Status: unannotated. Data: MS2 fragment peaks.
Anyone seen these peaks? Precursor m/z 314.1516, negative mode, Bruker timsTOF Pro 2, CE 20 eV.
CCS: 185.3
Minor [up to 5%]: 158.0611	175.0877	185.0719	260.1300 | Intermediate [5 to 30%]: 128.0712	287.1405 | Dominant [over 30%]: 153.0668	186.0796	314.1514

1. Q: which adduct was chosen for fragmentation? [M-H]-
2. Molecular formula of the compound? C17H21N3O3
3. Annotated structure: Cc1ccc(C(=O)NCc2nnc(C3CCCOC3)o2)c(C)c1
